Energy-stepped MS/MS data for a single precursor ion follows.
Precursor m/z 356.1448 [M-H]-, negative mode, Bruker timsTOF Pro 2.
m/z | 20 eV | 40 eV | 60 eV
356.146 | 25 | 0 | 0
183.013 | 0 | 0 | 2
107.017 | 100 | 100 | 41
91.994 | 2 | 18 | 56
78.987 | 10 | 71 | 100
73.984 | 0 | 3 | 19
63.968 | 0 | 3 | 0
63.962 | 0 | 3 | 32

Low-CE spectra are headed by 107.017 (C3H7O2S-); high-CE spectra are headed by 78.987 (CH3O2S-).
FRAGMENTS	107.017 C3H7O2S-; 78.987 CH3O2S-; 63.962 O2S-
FORMULA	C16H24FN3O3S
SMILES	CC(C(=O)NCCN1CCN(c2ccc(F)cc2)CC1)S(C)(=O)=O
NAME	N-{2-[4-(4-fluorophenyl)piperazin-1-yl]ethyl}-2-methanesulfonylpropanamide
